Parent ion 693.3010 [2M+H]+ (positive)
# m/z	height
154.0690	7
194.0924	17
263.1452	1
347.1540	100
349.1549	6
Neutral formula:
C17H22N4O2S
Can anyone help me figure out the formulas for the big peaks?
194.0924 C9H12N3O2+, 154.0690 C8H12NS+
Q: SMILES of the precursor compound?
Cn1nc(C2CCCO2)cc1NC(=O)N1CCCC1c1cccs1
MS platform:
Bruker timsTOF Pro 2
Energy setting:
40 eV
Collision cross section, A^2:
254.2
